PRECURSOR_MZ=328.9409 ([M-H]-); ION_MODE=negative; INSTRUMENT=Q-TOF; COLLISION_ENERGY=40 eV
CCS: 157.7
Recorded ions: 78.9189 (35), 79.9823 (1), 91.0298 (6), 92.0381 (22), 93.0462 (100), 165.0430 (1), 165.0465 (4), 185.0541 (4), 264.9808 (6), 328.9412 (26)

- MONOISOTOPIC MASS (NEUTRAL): 329.9474
- Molecular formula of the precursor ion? C11H7BrFN2O2S-
- Major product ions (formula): 93.0462 C5H5N2-; 92.0381 C5H4N2-; 91.0298 C5H3N2-; 78.9189 Br-
- Label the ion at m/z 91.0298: C5H3N2-
- Precursor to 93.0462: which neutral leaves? C6H2BrFO2S
- Diagnostic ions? 78.9189 = bromide
- What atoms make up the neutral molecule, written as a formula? C11H8BrFN2O2S
- Double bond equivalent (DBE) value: 8
- Which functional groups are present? sulfonamide, benzene ring, pyridine, aryl fluoride, aryl bromide
- Which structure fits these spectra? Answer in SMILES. O=S(=O)(Nc1ccncc1)c1ccc(F)c(Br)c1
- Compound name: 3-bromo-4-fluoro-N-(pyridin-4-yl)benzene-1-sulfonamide
